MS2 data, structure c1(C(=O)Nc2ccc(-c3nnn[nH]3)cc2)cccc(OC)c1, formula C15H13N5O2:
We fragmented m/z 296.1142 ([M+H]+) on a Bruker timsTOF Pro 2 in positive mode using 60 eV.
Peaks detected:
peakList <- data.frame(mass = c(77.039, 107.049, 92.026, 135.044, 132.056, 105.044, 90.034, 117.046),
  intensity = c(100, 54, 51, 22, 10, 6, 6, 5),
  label = c("C6H5+", "C7H7O+", NA, "C8H7O2+", NA, NA, "C6H4N+", NA))
